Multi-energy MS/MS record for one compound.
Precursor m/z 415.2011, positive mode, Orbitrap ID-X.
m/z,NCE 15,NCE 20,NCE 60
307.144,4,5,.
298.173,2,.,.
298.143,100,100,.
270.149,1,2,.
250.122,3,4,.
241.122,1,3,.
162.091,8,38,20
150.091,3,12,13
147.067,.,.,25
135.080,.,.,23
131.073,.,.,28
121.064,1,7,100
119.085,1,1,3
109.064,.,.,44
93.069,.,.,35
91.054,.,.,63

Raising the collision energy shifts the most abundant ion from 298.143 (C18H20NO3+) to 121.064 (C8H9O+).
Q: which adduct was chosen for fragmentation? [M+H]+
State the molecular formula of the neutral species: C26H26N2O3
SMILES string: C(Oc1cccc(C)c1)C(=O)NCC(c1ccc(OC)cc1)c1c[nH]c2ccccc12
